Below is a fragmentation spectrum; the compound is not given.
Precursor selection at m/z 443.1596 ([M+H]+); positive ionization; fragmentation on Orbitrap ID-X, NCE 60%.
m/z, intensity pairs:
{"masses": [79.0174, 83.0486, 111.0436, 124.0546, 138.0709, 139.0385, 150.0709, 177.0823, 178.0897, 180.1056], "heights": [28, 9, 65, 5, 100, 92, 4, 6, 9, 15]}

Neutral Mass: 442.1540
Precursor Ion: C23H24FN2O6+
Fragments: 180.1056 C10H13FN2+; 139.0385 C7H7O3+; 138.0709 C8H9FN+; 111.0436 C6H7O2+; 79.0174 C5H3O+
Formula: C23H23FN2O6
Rdbe: 13
Groups: ester, methoxy, tertiary amine, aniline nitrogen, benzene ring, piperazine, furan
Smiles: COC(=O)c1ccc(COc2coc(CN3CCN(c4ccccc4F)CC3)cc2=O)o1
